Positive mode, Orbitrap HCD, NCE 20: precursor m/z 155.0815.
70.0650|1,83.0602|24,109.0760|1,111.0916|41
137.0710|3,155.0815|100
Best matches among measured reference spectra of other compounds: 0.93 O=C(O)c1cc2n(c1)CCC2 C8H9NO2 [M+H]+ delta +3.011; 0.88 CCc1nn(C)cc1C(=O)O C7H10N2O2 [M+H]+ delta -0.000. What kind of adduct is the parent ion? [M+H]+. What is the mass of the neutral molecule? 154.0742. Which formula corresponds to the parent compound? C7H10N2O2. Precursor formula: C7H11N2O2+. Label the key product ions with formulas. 111.0916 C6H11N2+, 83.0602 C4H7N2+. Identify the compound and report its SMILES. CCc1c(C(=O)O)cnn1C. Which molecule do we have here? 5-ethyl-1-methyl-1H-pyrazole-4-carboxylic acid.
